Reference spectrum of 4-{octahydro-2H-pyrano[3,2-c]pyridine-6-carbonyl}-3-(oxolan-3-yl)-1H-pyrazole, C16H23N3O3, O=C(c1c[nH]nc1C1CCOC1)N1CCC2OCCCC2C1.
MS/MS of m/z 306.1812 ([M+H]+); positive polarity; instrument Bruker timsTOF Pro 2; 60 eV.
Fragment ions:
mz 80.050 ab 0.16 | mz 81.045 ab 0.16 | mz 92.050 ab 1.00 | mz 109.040 ab 0.27 | mz 119.061 ab 0.96 | mz 135.056 ab 0.16 | mz 142.124 ab 0.55 | mz 147.056 ab 0.19
